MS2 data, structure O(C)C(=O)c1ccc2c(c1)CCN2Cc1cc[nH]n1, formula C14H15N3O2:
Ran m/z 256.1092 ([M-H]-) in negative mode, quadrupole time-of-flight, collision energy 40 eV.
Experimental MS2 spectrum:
    peak 115.042 6
    peak 116.050 15
    peak 117.058 100
    peak 160.040 13
    peak 161.048 99
    peak 174.054 3
    peak 176.071 34
